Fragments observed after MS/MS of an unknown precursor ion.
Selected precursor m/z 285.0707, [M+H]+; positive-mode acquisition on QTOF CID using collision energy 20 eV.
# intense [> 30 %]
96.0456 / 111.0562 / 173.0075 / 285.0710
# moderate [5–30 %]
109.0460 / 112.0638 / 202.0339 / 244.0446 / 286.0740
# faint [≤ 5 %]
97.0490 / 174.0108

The [M+H]+ assignment implies a neutral mass of 285.0707 - 1.0073 = 284.0634 Da.
There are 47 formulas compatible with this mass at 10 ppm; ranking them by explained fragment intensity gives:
C12H13FN2O3S +1.2 ppm, 96%
C9H14F2N2O4S -2.9 ppm, 96%
C7H14ClFN6OS +4.2 ppm, 96%
C10H10F2N6S -7.6 ppm, 96%
C12H13FN2O3S and C10H10F2N6S tie on the fragments. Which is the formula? C12H13FN2O3S (+1.2 ppm, RDBE 7).
Working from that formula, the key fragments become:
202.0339 C8H9FNO2S+, loss of C4H5NO
173.0075 C7H6FO2S+, loss of C5H8N2O
112.0638 C5H8N2O+, loss of C7H6FO2S
109.0460 C7H6F+, loss of C5H8N2O3S; fluorobenzyl
Identified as S(=O)(=O)(NCc1cc(C)no1)c1cc(C)cc(F)c1 (molecular formula C12H13FN2O3S).
